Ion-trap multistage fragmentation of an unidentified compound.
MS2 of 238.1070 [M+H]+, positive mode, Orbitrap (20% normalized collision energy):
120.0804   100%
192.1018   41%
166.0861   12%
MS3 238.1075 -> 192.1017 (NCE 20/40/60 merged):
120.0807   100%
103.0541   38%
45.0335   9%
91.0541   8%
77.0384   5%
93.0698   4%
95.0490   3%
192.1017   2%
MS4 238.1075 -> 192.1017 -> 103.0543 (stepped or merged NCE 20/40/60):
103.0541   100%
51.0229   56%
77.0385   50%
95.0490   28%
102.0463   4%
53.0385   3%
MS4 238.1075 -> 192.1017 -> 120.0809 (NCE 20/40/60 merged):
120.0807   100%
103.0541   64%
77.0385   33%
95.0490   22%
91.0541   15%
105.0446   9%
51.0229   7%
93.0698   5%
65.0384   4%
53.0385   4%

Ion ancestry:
C12H16NO4+ -(CH2O2)-> C11H14NO2+ -(C3H7NO2)-> C8H7+
C12H16NO4+ -(CH2O2)-> C11H14NO2+ -(C3H4O2)-> C8H10N+
{"formula": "C12H15NO4", "name": "N-lactoyl-phenylalanine", "smiles": "CC(O)C(=O)NC(Cc1ccccc1)C(=O)O"}
